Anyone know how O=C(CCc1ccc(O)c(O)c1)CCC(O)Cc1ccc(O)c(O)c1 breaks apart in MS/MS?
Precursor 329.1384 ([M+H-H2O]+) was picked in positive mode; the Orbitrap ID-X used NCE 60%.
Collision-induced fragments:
```text
- [223.060, 23.0]
- [145.065, 29.7] <C10H9O+>
- [131.049, 33.4] <C9H7O+>
- [123.044, 59.3] <C7H7O2+>
- [121.065, 100.0] <C8H9O+>
- [117.070, 27.7] <C9H9+>
- [103.054, 42.8] <C8H7+>
- [91.054, 34.5] <C7H7+>
```
